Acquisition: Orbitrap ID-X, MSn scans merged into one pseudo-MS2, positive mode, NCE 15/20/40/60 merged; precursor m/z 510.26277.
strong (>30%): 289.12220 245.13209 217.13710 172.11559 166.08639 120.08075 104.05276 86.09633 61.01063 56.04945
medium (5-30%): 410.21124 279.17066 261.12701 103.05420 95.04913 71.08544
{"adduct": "[M+H]+", "neutral_mass": "509.2560", "formula": "C25H39N3O6S", "class": "Carboxylic acids and derivatives / Amino acids, peptides, and analogues", "name": "Boc-Met-Leu-Phe-OH", "smiles": "N(C(=O)C(CCSC)NC(=O)OC(C)(C)C)C(CC(C)C)C(=O)NC(Cc1ccccc1)C(=O)O"}
